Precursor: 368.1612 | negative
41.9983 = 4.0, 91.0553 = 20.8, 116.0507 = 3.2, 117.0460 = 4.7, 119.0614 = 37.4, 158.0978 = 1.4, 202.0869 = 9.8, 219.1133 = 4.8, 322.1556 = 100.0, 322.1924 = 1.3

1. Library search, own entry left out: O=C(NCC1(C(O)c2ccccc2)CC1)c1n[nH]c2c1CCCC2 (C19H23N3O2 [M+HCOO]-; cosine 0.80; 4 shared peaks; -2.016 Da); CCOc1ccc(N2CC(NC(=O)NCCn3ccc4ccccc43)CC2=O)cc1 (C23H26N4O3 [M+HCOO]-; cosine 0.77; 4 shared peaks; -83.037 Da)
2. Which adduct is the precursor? [M+HCOO]-
3. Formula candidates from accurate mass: C19H21N3O2 (-1.2 ppm), C10H23FN7O2P (-1.5 ppm), C11H23ClFN7O (-2.1 ppm), C16H22FN3O3 (-4.7 ppm); 14 CHNOPSFCl formulas within 5 ppm
4. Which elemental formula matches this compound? C19H21N3O2
5. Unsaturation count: 11
6. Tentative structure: CC(C)C(NC(=O)c1ccccc1)C(=O)NN=Cc1ccccc1
7. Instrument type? Orbitrap ID-X
8. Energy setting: stepped or merged NCE 15/20/60
